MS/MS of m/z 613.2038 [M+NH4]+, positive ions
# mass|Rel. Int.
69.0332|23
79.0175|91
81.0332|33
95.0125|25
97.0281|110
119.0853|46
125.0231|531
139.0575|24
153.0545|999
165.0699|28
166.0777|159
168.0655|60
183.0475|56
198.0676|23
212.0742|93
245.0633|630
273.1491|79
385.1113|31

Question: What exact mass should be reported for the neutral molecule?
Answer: 595.1698
Question: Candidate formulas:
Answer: C31H33NO7S2 (+0.2 ppm), C23H29N7O10S (+0.5 ppm), C21H29ClF3N9O4S (-0.7 ppm), C31H30FNO8S (+4.0 ppm); 376 CHNOPSFCl formulas within 5 ppm
Question: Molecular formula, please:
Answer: C31H33NO7S2
Question: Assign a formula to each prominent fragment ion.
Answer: 245.0633 C14H13O2S+, 153.0545 C8H9O3+, 125.0231 C6H5O3+
Question: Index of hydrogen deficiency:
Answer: 16
Question: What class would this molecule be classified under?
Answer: Benzenoids > Benzene and substituted derivatives > Biphenyls and derivatives
Question: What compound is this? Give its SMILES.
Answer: CCOC(=O)c1ccc(CN(Cc2ccc(-c3cccc(S(C)(=O)=O)c3)cc2)S(=O)(=O)c2c(C)cc(C)cc2C)o1
Question: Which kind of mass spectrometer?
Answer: Orbitrap ID-X
Question: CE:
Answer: merged NCE 15/20/60
